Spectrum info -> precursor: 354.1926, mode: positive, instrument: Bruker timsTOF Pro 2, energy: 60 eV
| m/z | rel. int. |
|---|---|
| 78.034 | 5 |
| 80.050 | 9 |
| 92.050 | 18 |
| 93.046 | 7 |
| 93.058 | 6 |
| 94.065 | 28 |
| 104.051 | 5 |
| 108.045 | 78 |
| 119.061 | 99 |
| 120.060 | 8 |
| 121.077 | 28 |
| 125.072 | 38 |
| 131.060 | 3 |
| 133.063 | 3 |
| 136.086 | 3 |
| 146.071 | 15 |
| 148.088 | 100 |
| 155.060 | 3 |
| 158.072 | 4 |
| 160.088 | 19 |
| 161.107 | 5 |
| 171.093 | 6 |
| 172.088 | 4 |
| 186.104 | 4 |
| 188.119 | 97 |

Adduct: [M+H]+
Candidate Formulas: C11H25ClFN9O (-0.4 ppm), C19H23N5O2 (+0.4 ppm), C17H22F3N5 (+7.3 ppm); 33 CHNOPSFCl formulas within 10 ppm
Formula: C19H23N5O2
Groups: amide, pyridine, pyrrolidine, pyrimidine
Smiles: CC(=O)NCc1cc(OC2CCN(c3ccnc(C4CC4)n3)C2)ccn1
